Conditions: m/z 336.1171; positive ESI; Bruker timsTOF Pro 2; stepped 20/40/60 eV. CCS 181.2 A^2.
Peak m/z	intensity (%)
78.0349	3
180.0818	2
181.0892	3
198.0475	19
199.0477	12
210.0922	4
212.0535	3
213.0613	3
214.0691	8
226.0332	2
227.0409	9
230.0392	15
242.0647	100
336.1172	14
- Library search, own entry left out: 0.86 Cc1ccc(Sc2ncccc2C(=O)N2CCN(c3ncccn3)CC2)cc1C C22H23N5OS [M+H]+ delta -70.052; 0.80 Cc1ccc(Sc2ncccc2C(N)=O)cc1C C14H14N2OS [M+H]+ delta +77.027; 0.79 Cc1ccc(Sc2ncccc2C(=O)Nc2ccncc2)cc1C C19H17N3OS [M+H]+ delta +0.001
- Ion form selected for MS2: [M+H]+
- Formula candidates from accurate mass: C19H17N3OS (+1.8 ppm), C9H18FN9S2 (-3.7 ppm), C11H21N5O3S2 (+3.7 ppm), C20H18NO2P (+6.9 ppm), C8H14F5N7O2 (-9.2 ppm); 68 CHNOPSFCl formulas within 10 ppm
- Formula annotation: C19H17N3OS
- Structure, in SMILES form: Cc1ccc(Sc2ncccc2C(=O)Nc2ccccn2)cc1C
